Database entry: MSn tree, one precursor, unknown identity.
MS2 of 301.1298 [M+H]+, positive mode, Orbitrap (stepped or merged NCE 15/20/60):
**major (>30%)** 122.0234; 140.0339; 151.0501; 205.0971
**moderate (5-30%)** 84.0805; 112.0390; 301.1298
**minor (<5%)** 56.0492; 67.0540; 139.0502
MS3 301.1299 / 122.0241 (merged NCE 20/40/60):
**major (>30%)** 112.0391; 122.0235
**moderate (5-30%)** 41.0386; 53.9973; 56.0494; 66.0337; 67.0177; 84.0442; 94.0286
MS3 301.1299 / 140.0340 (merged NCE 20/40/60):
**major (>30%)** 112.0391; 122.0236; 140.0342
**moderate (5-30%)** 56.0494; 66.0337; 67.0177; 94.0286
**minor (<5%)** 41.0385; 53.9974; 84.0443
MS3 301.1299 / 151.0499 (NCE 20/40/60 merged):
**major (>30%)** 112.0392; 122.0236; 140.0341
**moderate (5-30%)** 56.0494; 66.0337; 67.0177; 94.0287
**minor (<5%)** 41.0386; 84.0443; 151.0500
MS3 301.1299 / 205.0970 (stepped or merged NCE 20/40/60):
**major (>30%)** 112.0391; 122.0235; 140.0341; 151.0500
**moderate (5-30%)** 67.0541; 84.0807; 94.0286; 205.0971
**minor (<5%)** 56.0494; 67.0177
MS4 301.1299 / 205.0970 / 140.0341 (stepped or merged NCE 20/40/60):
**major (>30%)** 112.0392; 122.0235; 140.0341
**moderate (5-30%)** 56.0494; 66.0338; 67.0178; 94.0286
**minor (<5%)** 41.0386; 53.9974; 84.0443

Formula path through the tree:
C15H17N4O3+, minus C9H13N3O gives C6H4NO2+
C15H17N4O3+, minus C8H10N2O gives C7H7N2O2+
C15H17N4O3+, minus C4H4N2O gives C11H13N2O2+
FORMULA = C15H16N4O3
SMILES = O=C(c1ccc[nH]c1=O)N1CCC(Oc2cnccn2)CC1
